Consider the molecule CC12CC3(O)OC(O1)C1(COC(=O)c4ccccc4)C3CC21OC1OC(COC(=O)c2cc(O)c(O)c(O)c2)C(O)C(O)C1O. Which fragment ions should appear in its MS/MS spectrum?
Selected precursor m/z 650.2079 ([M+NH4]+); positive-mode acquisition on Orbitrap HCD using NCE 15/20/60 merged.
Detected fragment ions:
69.0334:5[C4H5O+] 81.0333:9[C5H5O+] 97.0284:7[C5H5O2+] 109.0283:7[C6H5O2+] 127.0389:7[C6H7O3+] 151.0752:6[C9H11O2+] 153.0181:100[C7H5O4+] 171.0288:17[C7H7O5+] 179.0702:55[C10H11O3+] 297.0606:13[C13H13O8+] 315.0709:66[C13H15O9+] 331.0810:5[C17H15O7+]
